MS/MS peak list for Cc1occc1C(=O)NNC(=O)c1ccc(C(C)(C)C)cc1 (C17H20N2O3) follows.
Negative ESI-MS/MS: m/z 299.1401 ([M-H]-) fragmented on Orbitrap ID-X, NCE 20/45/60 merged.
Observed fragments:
{"mass": [299.140, 217.097, 191.118, 177.091, 125.024, 124.040, 81.034, 41.998], "h": [100, 4, 13, 3, 4, 4, 4, 22]}
